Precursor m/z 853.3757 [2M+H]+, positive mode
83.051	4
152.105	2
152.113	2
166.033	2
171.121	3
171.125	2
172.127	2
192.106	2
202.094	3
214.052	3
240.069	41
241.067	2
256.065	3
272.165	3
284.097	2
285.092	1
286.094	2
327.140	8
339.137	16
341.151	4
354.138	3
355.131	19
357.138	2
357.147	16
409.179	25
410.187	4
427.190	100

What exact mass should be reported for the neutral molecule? 426.1825. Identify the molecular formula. C20H30N2O6S. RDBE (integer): 7. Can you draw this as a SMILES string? CCC(=O)NCc1cc(S(=O)(=O)N2CC(C)(C)OC3(CCOC3)C2)ccc1OC. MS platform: Bruker timsTOF Pro 2. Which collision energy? 40 eV. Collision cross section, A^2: 278.9.
